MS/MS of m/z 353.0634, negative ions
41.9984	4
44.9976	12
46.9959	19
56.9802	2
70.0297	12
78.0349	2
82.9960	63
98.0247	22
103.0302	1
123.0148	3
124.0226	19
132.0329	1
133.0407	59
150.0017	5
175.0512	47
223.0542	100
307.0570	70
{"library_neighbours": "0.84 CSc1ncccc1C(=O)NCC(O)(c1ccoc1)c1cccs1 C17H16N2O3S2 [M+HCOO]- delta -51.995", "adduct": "[M+HCOO]-", "formula": "C14H16N2O2S2", "smiles": "CSc1ncccc1C(=O)NCC(C)(O)c1cccs1", "instrument": "Orbitrap ID-X, MSn scans merged into one pseudo-MS2", "collision_energy": "merged NCE 15/20/40/60"}
